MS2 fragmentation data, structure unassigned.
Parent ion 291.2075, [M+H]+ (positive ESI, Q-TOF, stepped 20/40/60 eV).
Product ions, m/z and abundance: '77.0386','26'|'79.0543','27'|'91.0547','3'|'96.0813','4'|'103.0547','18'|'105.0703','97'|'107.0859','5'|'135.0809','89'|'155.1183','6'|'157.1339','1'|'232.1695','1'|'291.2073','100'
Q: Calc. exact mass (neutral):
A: 290.1994
Q: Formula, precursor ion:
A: C17H27N2O2+
Q: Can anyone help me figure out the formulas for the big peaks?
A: 135.0809 C9H11O+, 105.0703 C8H9+, 79.0543 C6H7+
Q: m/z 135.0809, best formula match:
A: C9H11O+
Q: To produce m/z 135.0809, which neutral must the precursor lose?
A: C8H16N2O
Q: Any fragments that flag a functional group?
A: 91.0547 = benzyl/tropylium, 77.0386 = phenyl
Q: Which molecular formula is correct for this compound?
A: C17H26N2O2
Q: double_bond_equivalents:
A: 6
Q: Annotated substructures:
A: amide; methoxy; tertiary amine; benzene ring; piperidine
Q: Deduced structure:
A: COc1cccc(CN2CCC(CNC(C)=O)CC2)c1C
